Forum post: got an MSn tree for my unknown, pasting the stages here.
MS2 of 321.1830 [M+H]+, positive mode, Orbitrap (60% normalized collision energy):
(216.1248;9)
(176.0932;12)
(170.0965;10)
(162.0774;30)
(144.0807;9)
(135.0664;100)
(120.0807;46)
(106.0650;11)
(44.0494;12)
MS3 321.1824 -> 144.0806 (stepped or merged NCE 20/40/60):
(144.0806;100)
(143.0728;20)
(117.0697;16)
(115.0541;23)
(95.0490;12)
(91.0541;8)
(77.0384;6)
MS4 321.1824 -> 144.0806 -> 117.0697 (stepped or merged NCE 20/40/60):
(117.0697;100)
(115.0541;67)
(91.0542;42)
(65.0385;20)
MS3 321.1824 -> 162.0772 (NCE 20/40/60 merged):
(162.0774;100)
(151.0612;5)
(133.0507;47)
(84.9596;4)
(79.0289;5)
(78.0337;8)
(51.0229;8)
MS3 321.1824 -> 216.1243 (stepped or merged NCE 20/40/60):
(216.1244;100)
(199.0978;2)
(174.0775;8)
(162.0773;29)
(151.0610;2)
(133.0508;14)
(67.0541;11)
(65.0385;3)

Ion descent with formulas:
C18H21N6+ -(C8H11N5)-> C10H10N+ -(CHN)-> C9H9+
C18H21N6+ -(C11H13N)-> C7H8N5+
C18H21N6+ -(C7H7N)-> C11H14N5+
Molecular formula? C18H20N6
Compound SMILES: Cn1ncc2c(N3CC4CN(c5ccccc5)CC4C3)ncnc21
